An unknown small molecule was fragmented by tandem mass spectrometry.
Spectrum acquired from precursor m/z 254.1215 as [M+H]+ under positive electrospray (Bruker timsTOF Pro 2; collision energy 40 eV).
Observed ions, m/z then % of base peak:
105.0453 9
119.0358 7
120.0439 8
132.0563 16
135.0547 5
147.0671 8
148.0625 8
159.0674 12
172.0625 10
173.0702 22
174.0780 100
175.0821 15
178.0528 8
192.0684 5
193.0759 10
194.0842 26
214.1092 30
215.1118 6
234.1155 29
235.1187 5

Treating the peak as [M+H]+ leaves a neutral of 254.1215 - 1.0073 = 253.1142 Da.
A 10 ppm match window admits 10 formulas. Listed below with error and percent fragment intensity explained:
C11H13F2N5 +1.3 ppm, 82%
C10H20FNO3S -2.2 ppm, 29%
C13H19NO2S +2.3 ppm, 15%
C10H17F2NO4 +6.6 ppm, 63%
C6H16FN7OS +8.4 ppm, 70%
Peak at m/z 178.0528: consistent with C7H5FN5+ from C11H13F2N5, impossible for C6H16FN7OS.
C11H13F2N5 was retained as the molecular formula: +1.3 ppm, RDBE 7, best fragment agreement.
Identify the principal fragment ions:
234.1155 C11H13FN5+, loss of hydrogen fluoride (FH)
214.1092 C11H12N5+, loss of F2H2
194.0842 C8H9FN5+, loss of C3H5F
193.0759 C8H8FN5+, loss of C3H6F
174.0780 C8H8N5+, loss of C3H6F2
173.0702 C8H7N5+, loss of C3H7F2
172.0625 C8H6N5+, loss of C3H8F2
159.0674 C8H7N4+, loss of C3H7F2N
147.0671 C7H7N4+, loss of C4H7F2N
Bond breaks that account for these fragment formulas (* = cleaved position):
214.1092 *C(*)(C)CNc1ncnc2c1ncn2C1CC1
174.0780 *Nc1ncnc2c1ncn2C1CC1
173.0702 *Nc1ncnc2c1ncn2C1CC1
172.0625 *Nc1ncnc2c1ncn2C1CC1
Conclusion: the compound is CC(F)(F)CNc1ncnc2c1ncn2C1CC1, formula C11H13F2N5.
